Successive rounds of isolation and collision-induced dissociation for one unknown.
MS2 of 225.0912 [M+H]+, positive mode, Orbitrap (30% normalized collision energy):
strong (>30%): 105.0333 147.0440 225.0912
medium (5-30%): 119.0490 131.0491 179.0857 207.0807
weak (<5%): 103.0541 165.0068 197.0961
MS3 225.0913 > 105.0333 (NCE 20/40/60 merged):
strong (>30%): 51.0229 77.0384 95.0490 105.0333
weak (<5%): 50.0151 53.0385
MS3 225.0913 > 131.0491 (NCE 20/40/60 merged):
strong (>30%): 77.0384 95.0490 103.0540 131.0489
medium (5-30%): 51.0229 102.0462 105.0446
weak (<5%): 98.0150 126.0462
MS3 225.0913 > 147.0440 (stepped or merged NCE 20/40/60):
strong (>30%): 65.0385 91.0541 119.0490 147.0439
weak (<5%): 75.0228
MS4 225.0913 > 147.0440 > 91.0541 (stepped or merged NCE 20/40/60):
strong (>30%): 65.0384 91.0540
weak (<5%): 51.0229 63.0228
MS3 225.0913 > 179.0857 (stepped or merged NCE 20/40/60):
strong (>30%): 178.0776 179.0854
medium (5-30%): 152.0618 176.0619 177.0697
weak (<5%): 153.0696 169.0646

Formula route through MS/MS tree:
C15H13O2+ -(C8H8O)-> C7H5O+
C15H13O2+ -(C6H6O)-> C9H7O+
C15H13O2+ -(C6H6)-> C9H7O2+ -(C2O2)-> C7H7+
C15H13O2+ -(CH2O2)-> C14H11+
{"formula": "C15H12O2", "smiles": "C(=Cc1ccc(O)cc1)C(=O)c1ccccc1", "name": "4-Hydroxychalcone"}
